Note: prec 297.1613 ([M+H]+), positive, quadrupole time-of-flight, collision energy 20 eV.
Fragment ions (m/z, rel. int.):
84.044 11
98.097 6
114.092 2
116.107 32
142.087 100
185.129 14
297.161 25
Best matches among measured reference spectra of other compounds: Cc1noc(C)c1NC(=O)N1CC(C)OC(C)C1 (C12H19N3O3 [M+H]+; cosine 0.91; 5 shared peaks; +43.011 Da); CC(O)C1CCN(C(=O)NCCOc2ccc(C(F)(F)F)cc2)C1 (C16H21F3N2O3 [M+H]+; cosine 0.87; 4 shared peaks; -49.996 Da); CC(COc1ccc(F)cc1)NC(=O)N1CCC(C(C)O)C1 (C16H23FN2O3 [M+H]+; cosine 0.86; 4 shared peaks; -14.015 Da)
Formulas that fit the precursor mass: C15H21FN2O3 (+1.4 ppm), C8H18F2N8O2 (+6.6 ppm), C10H24N4O4S (+7.4 ppm); 24 CHNOPSFCl formulas within 10 ppm
Chemical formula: C15H21FN2O3
Looking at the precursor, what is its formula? C15H22FN2O3+
Which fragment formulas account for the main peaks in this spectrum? 185.129 C9H17N2O2+; 142.087 C7H12NO2+; 116.107 C6H14NO+; 98.097 C6H12N+; 84.044 C4H6NO+
SMILES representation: CC1CN(C(=O)NCCOc2ccc(F)cc2)CC(C)O1
